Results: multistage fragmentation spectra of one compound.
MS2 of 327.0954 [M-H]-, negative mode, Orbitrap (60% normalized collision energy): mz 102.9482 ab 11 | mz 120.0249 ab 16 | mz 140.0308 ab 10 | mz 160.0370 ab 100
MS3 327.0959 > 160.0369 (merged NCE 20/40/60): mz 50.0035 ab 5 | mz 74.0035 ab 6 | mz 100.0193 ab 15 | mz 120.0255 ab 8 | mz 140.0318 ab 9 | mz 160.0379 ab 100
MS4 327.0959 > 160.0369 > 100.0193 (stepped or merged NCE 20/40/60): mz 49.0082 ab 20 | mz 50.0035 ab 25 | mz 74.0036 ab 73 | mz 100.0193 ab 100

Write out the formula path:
C15H14F3N2O3- -(C8H9NO3)-> C7H5F3N- -(F3H3)-> C7H2N-
Formula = C15H15F3N2O3
Smiles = COC(CNC(=O)Nc1ccccc1C(F)(F)F)c1ccco1
